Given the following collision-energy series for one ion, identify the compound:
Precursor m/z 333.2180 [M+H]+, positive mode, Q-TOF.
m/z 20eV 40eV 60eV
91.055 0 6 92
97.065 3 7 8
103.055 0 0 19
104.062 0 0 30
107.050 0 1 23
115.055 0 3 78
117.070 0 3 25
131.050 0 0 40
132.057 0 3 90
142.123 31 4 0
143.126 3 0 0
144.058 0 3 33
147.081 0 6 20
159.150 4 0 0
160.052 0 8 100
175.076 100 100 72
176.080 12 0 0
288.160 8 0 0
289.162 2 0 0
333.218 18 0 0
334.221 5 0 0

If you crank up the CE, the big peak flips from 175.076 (C11H11O2+) to 160.052 (C10H8O2+).
1. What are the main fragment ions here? 175.076 C11H11O2+, 160.052 C10H8O2+, 147.081 C10H11O+, 144.058 C10H8O+, 142.123 C8H16NO+, 132.057 C9H8O+, 131.050 C9H7O+, 117.070 C9H9+
2. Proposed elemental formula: C19H28N2O3
3. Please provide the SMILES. COc1cccc2cc(C(C)NCC3(N(C)C)CCOCC3)oc12
4. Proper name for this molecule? 4-({[1-(7-methoxy-1-benzofuran-2-yl)ethyl]amino}methyl)-N,N-dimethyloxan-4-amine
